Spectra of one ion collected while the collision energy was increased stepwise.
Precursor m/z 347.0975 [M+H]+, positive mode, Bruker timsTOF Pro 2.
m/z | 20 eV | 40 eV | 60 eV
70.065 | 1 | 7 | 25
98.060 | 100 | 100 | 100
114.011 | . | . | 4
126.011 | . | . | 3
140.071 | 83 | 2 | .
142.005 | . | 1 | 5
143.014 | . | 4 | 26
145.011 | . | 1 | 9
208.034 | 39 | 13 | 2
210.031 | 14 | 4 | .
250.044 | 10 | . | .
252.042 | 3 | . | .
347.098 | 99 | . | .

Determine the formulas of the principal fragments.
208.034 C8H9ClF2NO+, 98.060 C5H8NO+, 70.065 C4H8N+
Which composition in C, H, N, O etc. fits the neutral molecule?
C15H17ClF2N2O3
Write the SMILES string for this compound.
O=C(CC1CCCC(=O)N1)Nc1ccc(Cl)cc1OCC(F)F
Which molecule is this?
N-[4-chloro-2-(2,2-difluoroethoxy)phenyl]-2-(6-oxopiperidin-2-yl)acetamide
